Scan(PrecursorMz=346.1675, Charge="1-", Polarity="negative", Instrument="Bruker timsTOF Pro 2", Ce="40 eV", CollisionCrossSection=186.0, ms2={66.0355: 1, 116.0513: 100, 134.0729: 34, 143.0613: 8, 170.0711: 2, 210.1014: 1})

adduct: [M-H]-
formula: C20H21N5O
precursor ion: C20H20N5O-
fragments: 143.0613 C9H7N2-; 134.0729 C7H8N3-
groups: benzene ring, pyrazole, pyrimidine
smiles: c1ccccc1-n1nccc1C1OCCC1Nc1ccnc(C2CC2)n1
